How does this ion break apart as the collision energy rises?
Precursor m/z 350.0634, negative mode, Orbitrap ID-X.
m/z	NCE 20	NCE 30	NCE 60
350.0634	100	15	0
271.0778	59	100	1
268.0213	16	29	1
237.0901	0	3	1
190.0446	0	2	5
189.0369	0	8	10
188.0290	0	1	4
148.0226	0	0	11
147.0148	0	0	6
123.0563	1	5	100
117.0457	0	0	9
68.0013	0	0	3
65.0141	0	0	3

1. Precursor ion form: [M-H]-
2. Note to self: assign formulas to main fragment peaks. 271.0778 C14H13N3OS-; 268.0213 C10H10N3O2S2-
3. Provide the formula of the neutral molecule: C15H17N3O3S2
4. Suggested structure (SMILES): s1cc(-c2ccc(NS(C)(=O)=O)cc2)nc1NC(=O)CCC=C
